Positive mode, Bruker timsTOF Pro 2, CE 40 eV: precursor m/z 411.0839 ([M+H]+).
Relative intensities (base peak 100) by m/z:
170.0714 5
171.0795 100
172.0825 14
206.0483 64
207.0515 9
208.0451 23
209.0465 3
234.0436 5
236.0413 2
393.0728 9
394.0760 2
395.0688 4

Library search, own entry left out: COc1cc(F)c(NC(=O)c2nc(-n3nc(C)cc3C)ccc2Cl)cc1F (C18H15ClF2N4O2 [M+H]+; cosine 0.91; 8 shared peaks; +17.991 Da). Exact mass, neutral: 410.0757. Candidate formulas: C9H16ClF4N8O2P (+1.9 ppm), C18H14ClF3N4O2 (+2.2 ppm), C21H10F4N4O (-6.0 ppm), C22H19O4PS (+6.0 ppm); 251 CHNOPSFCl formulas within 10 ppm. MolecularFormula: C18H14ClF3N4O2. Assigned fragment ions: 393.0728 C18H13ClF3N4O+; 206.0483 C10H9ClN3+; 170.0714 C10H8N3+. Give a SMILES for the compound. Cc1cc(C)n(-c2ccc(Cl)c(C(=O)Nc3ccc(OC(F)(F)F)cc3)n2)n1.
